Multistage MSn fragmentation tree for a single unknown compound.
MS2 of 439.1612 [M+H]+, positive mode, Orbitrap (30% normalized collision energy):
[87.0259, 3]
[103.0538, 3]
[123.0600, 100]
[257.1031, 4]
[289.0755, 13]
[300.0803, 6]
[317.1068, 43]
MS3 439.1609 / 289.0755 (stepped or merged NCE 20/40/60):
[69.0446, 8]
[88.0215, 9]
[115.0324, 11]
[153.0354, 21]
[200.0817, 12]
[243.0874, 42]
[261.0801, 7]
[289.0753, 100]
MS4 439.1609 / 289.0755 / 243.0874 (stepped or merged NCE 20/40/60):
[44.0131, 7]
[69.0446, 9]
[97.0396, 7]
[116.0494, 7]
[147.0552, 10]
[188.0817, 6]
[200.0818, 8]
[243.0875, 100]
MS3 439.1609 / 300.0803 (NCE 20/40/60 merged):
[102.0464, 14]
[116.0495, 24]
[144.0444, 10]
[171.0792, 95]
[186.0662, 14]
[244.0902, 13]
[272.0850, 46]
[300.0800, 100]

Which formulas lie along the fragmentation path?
C23H24FN4O2S+, minus C10H11F gives C13H13N4O2S+, minus CH2S gives C12H11N4O2+
C23H24FN4O2S+, minus C8H10FN gives C15H14N3O2S+
1. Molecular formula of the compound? C23H23FN4O2S
2. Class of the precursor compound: Benzene and substituted derivatives / Benzoic acids and derivatives
3. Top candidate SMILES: CC(NC(=O)c1ccc(Oc2nccnc2N2CCSCC2)cc1)c1ccc(F)cc1
